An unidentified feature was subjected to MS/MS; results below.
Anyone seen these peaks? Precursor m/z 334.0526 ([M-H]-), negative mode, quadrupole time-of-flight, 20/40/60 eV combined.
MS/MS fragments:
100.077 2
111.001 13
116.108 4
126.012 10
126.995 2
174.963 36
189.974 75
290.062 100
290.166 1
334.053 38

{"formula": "C13H18ClNO5S", "groups": "carboxylic acid, alcohol, sulfonamide, benzene ring, aryl chloride", "smiles": "CC(C)C(C)(O)CNS(=O)(=O)c1cc(Cl)cc(C(=O)O)c1"}
